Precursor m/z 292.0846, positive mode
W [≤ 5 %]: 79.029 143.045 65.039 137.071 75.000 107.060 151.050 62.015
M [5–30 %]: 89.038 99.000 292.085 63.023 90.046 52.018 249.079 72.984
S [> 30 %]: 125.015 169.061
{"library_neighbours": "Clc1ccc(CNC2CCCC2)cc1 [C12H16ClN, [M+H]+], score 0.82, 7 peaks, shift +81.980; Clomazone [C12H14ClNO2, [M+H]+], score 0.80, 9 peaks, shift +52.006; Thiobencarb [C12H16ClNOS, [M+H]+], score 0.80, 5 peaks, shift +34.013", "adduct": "[M+H]+", "candidate_formulas": "C14H14ClN3O2 (-0.4 ppm), C6H16Cl2FN7O (-1.4 ppm), C9H17ClF3N3S (-3.6 ppm), C10H15FN3O4P (-3.8 ppm), C11H15ClFN3O3 (-4.4 ppm); 20 CHNOPSFCl formulas within 5 ppm", "formula": "C14H14ClN3O2", "groups": "amide; benzene ring; imidazole; aryl chloride", "smiles": "O=C(NCc1ccc(Cl)cc1)c1cn2c(n1)COCC2", "name": "N-[(4-chlorophenyl)methyl]-5H,6H,8H-imidazo[2,1-c][1,4]oxazine-2-carboxamide", "instrument": "Orbitrap ID-X, MSn scans merged into one pseudo-MS2", "collision_energy": "NCE 20/30/40/60 merged"}
